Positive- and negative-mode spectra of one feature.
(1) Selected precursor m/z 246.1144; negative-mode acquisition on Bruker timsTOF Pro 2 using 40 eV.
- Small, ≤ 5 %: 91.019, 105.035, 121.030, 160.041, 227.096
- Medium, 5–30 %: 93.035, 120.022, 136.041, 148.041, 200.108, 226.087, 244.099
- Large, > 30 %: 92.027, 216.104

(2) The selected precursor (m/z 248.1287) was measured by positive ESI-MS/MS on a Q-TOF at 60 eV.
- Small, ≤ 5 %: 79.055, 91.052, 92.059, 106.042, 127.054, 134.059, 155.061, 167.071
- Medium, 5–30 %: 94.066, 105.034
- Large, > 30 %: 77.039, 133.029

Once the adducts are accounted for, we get 247.1217 from 246.1144 as [M-H]-, 247.1214 from 248.1287 as [M+H]+.
Q: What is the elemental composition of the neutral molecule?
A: C14H17NO3
Q: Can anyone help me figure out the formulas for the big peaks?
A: from the [M-H]- precursor, 216.104 C13H14NO2-, 148.041 C8H6NO2-, 120.022 C7H4O2-, 93.035 C6H5O-, 92.027 C6H4O-
Q: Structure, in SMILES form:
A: C=C1CCN(C(=O)c2ccc(O)c(CO)c2)CC1
Q: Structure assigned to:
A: 2-(hydroxymethyl)-4-(4-methylidenepiperidine-1-carbonyl)phenol
